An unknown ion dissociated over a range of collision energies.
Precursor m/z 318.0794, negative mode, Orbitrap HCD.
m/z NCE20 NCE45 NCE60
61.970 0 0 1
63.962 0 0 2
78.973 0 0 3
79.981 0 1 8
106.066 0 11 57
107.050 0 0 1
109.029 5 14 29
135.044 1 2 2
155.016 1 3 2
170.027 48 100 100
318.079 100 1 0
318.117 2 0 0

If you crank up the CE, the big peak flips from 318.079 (C16H16NO4S-) to 170.027 (C7H8NO2S-).
How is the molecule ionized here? [M-H]-
Assign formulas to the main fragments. 170.027 C7H8NO2S-, 109.029 C6H5O2-, 106.066 C7H8N-
Assigned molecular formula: C16H17NO4S
Structure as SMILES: c1(S(=O)(=O)NCC2COc3ccccc3O2)ccc(C)cc1
